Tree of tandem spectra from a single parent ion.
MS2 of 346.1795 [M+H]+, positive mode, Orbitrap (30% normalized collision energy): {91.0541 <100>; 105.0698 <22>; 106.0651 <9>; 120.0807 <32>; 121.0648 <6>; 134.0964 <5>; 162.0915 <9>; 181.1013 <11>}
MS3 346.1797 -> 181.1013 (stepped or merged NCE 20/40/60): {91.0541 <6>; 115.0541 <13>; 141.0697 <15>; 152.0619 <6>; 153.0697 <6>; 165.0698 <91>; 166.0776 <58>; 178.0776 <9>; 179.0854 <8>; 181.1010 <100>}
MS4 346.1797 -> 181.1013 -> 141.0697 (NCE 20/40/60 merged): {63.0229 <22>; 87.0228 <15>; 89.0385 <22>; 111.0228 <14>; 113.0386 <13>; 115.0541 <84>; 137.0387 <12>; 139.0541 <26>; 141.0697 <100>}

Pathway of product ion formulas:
C23H24NO2+ -(C9H11NO2)-> C14H13+ -(C3H4)-> C11H9+
1. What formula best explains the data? C23H23NO2
2. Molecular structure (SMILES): CC(Oc1ccccc1)C(=O)N(Cc1ccccc1)Cc1ccccc1
